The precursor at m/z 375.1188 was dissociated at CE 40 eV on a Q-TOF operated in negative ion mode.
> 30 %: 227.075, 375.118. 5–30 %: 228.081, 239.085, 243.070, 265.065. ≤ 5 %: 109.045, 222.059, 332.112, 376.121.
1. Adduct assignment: [M-H]-
2. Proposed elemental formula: C19H21FN2O3S
3. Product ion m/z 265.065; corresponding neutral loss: C7H7F
4. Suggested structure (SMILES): Cc1cc(F)ccc1C(=O)Nc1ccc(S(=O)(=O)NC2CCCC2)cc1
